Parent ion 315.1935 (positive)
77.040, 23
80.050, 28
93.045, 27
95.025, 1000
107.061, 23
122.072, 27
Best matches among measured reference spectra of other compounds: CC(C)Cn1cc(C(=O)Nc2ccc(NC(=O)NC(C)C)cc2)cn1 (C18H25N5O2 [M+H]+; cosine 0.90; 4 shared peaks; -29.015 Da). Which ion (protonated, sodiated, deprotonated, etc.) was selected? [M+H]+. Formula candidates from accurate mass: C18H25F3O (+1.5 ppm), C15H26F4O2 (-2.1 ppm), C16H22N6O (+2.3 ppm), C12H27FN2O6 (+2.9 ppm), C12H28ClFN4O2 (-7.2 ppm); 24 CHNOPSFCl formulas within 10 ppm. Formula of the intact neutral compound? C16H22N6O. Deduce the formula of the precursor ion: C16H23N6O+. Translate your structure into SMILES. n1nc(C2CC2)n(C2CC2)c1CNC(=O)c1ccnn1C(C)C. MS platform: Bruker timsTOF Pro 2. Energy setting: 60 eV. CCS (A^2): 182.0.
